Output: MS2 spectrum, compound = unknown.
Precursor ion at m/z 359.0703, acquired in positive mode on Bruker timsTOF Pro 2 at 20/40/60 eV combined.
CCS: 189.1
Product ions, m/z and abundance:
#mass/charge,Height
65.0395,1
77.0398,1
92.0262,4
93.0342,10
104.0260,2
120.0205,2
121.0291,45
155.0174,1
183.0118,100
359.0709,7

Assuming [M+H]+, subtracting the adduct gives 359.0703 - 1.0073 = 358.0630 Da for the neutral.
Taking C17H14N2O5S from the 143 candidates at 10 ppm (+1.9 ppm error, RDBE 12).
Main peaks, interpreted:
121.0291 C7H5O2+, loss of C10H10N2O3S
93.0342 C6H5O+, loss of C11H10N2O4S
92.0262 C6H4O+, loss of C11H11N2O4S
Identified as CS(=O)(=O)c1ccc(-c2nc(-c3ccc4c(c3)OCCO4)no2)cc1 (molecular formula C17H14N2O5S).
